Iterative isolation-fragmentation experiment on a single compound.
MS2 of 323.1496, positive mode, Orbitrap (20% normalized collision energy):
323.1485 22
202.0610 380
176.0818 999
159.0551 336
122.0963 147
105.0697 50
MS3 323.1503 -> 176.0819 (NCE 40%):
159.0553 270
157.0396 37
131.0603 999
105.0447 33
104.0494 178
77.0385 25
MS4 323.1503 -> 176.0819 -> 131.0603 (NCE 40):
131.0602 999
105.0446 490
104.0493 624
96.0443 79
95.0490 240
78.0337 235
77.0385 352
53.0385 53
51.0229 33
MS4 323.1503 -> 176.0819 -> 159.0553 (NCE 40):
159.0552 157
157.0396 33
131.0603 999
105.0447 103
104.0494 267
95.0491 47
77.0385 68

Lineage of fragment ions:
C18H19N4O2+ -(C9H9NO)-> C9H10N3O+ -(CH3NO)-> C8H7N2+
C18H19N4O2+ -(C9H9NO)-> C9H10N3O+ -(H3N)-> C9H7N2O+
1. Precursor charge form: [M+H]+
2. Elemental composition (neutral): C18H18N4O2
3. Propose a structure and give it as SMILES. O=C(NCCc1ccccc1)NCc1nccnc1-c1ccoc1
